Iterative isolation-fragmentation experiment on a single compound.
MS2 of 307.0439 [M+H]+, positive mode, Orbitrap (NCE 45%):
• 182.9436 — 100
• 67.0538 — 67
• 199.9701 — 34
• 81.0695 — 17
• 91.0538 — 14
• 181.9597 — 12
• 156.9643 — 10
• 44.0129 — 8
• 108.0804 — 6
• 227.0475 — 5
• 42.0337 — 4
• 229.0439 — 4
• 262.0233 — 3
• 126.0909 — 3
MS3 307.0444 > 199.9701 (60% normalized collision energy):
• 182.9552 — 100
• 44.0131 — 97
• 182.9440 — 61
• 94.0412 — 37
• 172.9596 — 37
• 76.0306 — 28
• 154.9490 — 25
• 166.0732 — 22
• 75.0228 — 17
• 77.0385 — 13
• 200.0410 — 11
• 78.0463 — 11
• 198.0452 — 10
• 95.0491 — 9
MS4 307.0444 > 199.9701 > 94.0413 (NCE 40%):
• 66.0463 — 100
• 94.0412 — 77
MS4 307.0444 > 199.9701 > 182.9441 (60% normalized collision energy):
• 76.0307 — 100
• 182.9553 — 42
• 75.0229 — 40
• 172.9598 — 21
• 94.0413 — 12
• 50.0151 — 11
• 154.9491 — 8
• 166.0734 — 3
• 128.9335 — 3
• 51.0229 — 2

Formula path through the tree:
C14H16BrN2O+ -(C7H9N)-> C7H7BrNO+ -(H3N)-> C7H4BrO+
Predicted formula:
C14H15BrN2O
Report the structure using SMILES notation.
O=C(NN=C1CC2CCC1C2)c1ccccc1Br
